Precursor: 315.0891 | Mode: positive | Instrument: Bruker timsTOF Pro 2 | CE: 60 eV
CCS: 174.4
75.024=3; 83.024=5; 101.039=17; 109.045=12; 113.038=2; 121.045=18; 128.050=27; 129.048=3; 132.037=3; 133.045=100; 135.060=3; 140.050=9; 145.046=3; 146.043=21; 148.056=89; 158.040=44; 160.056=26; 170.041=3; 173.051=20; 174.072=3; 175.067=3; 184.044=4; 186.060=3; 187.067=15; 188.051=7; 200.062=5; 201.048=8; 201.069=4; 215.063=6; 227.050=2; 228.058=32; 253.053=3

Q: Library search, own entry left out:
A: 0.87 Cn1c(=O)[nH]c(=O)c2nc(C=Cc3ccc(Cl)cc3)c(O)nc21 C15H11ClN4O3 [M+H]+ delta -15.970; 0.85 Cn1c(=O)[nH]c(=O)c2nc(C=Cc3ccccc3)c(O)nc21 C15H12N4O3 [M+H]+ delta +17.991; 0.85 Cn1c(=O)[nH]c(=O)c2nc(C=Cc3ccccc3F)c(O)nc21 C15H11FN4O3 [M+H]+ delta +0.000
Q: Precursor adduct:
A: [M+H]+
Q: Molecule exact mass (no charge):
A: 314.0815
Q: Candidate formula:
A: C15H11FN4O3
Q: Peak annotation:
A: 121.045 C8H6F+; 109.045 C7H6F+; 101.039 C8H5+
Q: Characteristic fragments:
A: 109.045 = fluorobenzyl
Q: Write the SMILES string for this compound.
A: Cn1c(=O)[nH]c(=O)c2nc(C=Cc3ccc(F)cc3)c(O)nc21
